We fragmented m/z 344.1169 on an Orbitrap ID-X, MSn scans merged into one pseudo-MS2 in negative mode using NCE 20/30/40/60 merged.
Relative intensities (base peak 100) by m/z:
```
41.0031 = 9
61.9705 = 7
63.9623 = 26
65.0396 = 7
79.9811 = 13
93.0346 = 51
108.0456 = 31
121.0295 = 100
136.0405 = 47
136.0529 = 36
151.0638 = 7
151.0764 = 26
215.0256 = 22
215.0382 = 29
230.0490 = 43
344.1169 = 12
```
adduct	[M-H]-
neutral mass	345.1246
candidate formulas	C18H20ClN3O2 (-0.7 ppm), C9H22ClFN7O2P (-1.0 ppm), C10H24ClN5O4S (+1.2 ppm), C15H23NO6S (-1.3 ppm); 27 CHNOPSFCl formulas within 5 ppm
formula	C15H23NO6S
smiles	COc1cc(C)c(S(=O)(=O)NC(C(=O)O)C(C)(C)C)cc1OC
name	(2S)-2-(4,5-dimethoxy-2-methylbenzenesulfonamido)-3,3-dimethylbutanoic acid
